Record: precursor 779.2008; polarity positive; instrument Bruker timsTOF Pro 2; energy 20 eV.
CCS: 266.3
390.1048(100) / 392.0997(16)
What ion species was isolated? [2M+H]+
Composition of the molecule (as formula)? C17H19N5O2S2
